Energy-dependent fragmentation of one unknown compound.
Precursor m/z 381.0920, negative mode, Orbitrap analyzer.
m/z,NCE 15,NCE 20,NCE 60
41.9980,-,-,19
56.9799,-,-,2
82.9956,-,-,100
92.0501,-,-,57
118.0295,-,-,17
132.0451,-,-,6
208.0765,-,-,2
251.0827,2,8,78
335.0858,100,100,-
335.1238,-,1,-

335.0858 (C19H15N2O2S-) rules the low-energy spectrum, and 82.9956 (C4H3S-) rules the high-energy one.
Adduct: [M+HCOO]-
Fragments: 335.0858 C19H15N2O2S-, 251.0827 C15H11N2O2-, 118.0295 C7H4NO-, 92.0501 C6H6N-, 82.9956 C4H3S-, 41.9980 CNO-
Formula: C19H16N2O2S
Smiles: Cc1cccc(NC(=O)c2cccc(NC(=O)c3cccs3)c2)c1
Name: N-[3-(3-toluidinocarbonyl)phenyl]-2-thiophenecarboxamide
